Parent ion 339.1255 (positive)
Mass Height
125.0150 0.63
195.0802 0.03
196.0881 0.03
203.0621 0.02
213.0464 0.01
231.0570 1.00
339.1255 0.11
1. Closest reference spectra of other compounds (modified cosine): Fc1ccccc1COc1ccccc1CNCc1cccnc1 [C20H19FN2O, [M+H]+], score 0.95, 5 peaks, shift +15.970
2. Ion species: [M+H]+
3. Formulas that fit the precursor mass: C20H19ClN2O (-1.1 ppm), C10H16F6N4O2 (+1.4 ppm), C14H20F2O7 (+1.5 ppm), C8H21F3N6OS2 (+3.5 ppm); 35 CHNOPSFCl formulas within 5 ppm
4. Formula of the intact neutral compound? C20H19ClN2O
5. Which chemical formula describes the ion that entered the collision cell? C20H20ClN2O+
6. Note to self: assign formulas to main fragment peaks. 231.0570 C14H12ClO+, 125.0150 C7H6Cl+
7. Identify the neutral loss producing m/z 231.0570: C6H8N2
8. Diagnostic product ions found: 125.0150 = chlorobenzyl
9. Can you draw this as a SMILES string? Clc1ccccc1COc1ccccc1CNCc1ccncc1
10. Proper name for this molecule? 1-{2-[(2-chlorobenzyl)oxy]phenyl}-N-(pyridin-4-ylmethyl)methanamine
11. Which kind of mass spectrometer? Orbitrap ID-X
12. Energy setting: NCE 20%
